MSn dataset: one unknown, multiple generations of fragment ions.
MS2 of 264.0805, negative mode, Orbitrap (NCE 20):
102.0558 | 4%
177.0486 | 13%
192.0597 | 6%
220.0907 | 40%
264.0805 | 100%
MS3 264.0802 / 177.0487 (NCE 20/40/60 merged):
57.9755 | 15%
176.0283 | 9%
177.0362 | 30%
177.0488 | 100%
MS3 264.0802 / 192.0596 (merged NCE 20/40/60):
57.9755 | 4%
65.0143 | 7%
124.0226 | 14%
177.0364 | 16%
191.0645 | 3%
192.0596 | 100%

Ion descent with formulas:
C12H14N3O2S-, minus C3H5NO2 gives C9H9N2S-
C12H14N3O2S-, minus C3H4O2 gives C9H10N3S-
Adduct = [M-H]-
Formula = C12H15N3O2S
Smiles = Cc1nc(NC(C)C(=O)O)c2c(C)c(C)sc2n1
